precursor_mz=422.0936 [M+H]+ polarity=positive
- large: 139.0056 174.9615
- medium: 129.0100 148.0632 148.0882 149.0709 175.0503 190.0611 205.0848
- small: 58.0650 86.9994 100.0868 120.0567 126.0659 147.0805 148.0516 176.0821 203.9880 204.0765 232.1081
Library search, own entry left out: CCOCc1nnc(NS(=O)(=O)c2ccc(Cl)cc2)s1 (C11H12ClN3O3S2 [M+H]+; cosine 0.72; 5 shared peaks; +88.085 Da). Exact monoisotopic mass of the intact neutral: 421.0863. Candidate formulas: C19H20ClN3O4S (0.0 ppm), C14H23ClF2NO7P (-1.3 ppm), C11H15F4N5O8 (+1.5 ppm), C19H18Cl2FN5O (-2.2 ppm); 120 CHNOPSFCl formulas within 5 ppm. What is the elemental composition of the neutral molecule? C19H20ClN3O4S. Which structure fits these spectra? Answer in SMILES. COc1ccc(-c2noc(CN(C(C)C)S(=O)(=O)c3ccc(Cl)cc3)n2)cc1. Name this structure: 4-chloro-N-isopropyl-N-{[3-(4-methoxyphenyl)-1,2,4-oxadiazol-5-yl]methyl}benzenesulfonamide. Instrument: Orbitrap ID-X. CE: NCE 60%.
